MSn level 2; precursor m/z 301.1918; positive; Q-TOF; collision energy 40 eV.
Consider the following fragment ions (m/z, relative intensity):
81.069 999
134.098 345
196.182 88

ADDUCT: [M+H-CH3OH]+
NEUTRAL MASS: 332.2100
FORMULA: C19H28N2O3
FRAGMENTS: 134.098 C9H12N+, 81.069 C6H9+
SMILES: COC(C)(CNC(=O)N1CCOCC2(CCC2)C1)c1ccccc1
